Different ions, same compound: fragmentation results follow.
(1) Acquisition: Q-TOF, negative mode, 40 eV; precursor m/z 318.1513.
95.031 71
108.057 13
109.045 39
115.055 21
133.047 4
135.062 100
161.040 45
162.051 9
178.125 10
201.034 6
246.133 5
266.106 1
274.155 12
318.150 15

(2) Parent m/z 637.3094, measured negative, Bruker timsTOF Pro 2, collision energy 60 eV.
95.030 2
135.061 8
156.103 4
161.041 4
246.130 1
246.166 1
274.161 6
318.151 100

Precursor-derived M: 319.1586 from 318.1513 as [M-H]-, 319.1583 from 637.3094 as [2M-H]-.
Question: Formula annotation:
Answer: C18H22FNO3
Question: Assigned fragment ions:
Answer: from the [M-H]- precursor, 161.040 C10H6FO-; 135.062 C9H8F-; 115.055 C9H7-; 109.045 C7H6F-; 95.031 C6H4F-
Question: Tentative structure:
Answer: O=C(O)CCC1CCCN(C(=O)C2CC2c2cccc(F)c2)C1
